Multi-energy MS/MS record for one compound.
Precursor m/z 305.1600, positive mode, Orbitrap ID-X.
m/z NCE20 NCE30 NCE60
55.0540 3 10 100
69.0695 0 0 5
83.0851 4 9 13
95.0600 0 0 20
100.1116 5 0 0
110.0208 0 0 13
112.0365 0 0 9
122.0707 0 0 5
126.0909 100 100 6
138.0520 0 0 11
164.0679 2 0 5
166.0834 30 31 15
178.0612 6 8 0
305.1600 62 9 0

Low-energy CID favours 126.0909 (C7H12NO+), whereas high-energy CID favours 55.0540 (C4H7+).
- Precursor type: [M+H]+
- Chemical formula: C15H20N4O3
- Canonical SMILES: CC1CCN(C(=O)C(=O)N2CCc3c(nc[nH]c3=O)C2)CC1
